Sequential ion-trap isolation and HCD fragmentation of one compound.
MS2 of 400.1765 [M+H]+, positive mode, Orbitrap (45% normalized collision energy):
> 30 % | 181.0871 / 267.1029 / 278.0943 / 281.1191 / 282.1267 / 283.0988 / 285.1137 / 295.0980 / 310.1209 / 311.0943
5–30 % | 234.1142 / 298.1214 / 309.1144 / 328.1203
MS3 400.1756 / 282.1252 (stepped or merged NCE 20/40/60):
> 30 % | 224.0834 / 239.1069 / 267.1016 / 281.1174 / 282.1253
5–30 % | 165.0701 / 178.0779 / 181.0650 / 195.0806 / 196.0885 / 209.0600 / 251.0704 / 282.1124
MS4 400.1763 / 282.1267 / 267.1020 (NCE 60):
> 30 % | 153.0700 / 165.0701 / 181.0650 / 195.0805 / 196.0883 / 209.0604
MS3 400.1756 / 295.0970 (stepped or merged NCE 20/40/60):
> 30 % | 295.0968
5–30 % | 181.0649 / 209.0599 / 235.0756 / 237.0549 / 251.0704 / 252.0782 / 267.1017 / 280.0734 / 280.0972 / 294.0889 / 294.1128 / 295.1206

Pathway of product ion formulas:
C22H26NO6+, minus C4H8NO3 gives C18H18O3+
C22H26NO6+, minus C4H11NO2 gives C18H15O4+
{"formula": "C22H25NO6", "class": "Tropones", "np_class": "Alkaloids / Tyrosine alkaloids", "smiles": "c1cc2c(cc(=O)c1OC)C(NC(C)=O)CCc1cc(OC)c(OC)c(OC)c1-2", "name": "colchicine", "reported_from": "Colchicum autumnale, Colchicum speciosum, Colchicum ritchii and others"}
